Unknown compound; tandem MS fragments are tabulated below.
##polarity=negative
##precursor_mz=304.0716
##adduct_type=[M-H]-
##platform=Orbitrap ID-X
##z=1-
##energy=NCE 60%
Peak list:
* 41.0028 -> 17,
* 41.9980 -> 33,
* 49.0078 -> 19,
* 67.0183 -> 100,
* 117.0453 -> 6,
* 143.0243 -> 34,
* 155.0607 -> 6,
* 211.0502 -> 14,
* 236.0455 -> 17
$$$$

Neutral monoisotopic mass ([M-H]-): 304.0716 + 1.0073 = 305.0789 Da
We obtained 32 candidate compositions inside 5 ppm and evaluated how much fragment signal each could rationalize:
C11H12N7O2P -0.4 ppm, 100%
C12H11F4N3O2 +0.4 ppm, 94%
C10H8FN9O2 +1.2 ppm, 100%
C17H11N3O3 -3.8 ppm, 100%
C8H13FN7O3P -4.2 ppm, 100%
Parsimony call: C17H11N3O3 (-3.8 ppm, RDBE 14) beats C11H12N7O2P, which covers the fragments equally but needs more heteroatom kinds.
Sub-formulas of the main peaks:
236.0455 C13H6N3O2-, loss of C4H4O
67.0183 C4H3O-, loss of C13H7N3O2
49.0078 C4H-, loss of C13H9N3O3
41.9980 CNO-, loss of C16H10N2O2; cyanate
Here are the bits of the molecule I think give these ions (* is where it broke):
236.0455 *C(=O)Nc1cccc(-c2nc3ncccc3o2)c1
67.0183 *c1ccco1
Compound: O=C(Nc1cccc(-c2nc3ncccc3o2)c1)c1ccco1; Formula: C17H11N3O3
